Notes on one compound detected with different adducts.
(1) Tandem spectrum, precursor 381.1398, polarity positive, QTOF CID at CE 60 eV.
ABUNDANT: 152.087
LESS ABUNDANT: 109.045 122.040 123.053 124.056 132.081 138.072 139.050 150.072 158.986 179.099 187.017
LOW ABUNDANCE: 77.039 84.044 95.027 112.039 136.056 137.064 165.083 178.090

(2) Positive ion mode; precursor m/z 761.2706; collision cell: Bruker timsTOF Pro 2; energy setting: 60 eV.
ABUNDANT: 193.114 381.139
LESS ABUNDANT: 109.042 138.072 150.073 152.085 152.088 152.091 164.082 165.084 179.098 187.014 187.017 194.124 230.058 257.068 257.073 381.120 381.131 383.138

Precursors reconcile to 380.1325 from 381.1398 as [M+H]+; 380.1317 from 761.2706 as [2M+H]+.
1. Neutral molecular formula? C17H21FN4O3S
2. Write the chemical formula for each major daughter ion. from the [M+H]+ precursor, 158.986 C4H3N2O3S+, 152.087 C9H11FN+, 150.072 C9H9FN+, 124.056 C7H7FN+, 122.040 C7H5FN+
3. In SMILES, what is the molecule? CC1CN(S(=O)(=O)c2cnn3c2OCCC3)CCN1c1ccccc1F
